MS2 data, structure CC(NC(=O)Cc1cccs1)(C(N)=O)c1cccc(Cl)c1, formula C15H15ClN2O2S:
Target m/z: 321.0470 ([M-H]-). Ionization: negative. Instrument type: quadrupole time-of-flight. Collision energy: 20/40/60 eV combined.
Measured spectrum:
94.9963 2
96.0044 10
97.0118 33
122.9912 4
139.0091 3
180.0228 3
278.0412 100
Collision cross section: 173.3
